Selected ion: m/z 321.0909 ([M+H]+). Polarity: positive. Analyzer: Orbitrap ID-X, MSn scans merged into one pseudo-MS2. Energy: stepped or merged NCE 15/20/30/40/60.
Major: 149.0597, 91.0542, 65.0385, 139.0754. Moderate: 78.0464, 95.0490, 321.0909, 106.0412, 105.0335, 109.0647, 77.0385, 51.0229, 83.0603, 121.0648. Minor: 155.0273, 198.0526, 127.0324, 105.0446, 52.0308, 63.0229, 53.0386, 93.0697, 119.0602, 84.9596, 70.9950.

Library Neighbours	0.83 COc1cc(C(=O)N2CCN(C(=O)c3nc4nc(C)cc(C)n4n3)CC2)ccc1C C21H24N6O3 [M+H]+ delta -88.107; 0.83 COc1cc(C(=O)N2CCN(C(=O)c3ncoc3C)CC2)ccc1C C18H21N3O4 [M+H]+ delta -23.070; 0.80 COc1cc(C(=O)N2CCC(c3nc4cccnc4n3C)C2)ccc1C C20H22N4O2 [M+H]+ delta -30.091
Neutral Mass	320.0831
Candidate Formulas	C10H19F2O7P (-0.1 ppm), C15H16N2O4S (+1.7 ppm), C12H17FN2O5S (-1.9 ppm), C18H15F3S (-3.2 ppm); 42 CHNOPSFCl formulas within 5 ppm
Formula	C15H16N2O4S
Rdbe	9
Groups	carboxylic acid; amide; methoxy; benzene ring; thiazole
Smiles	COc1cc(C(=O)NCc2nc(C)c(C(=O)O)s2)ccc1C
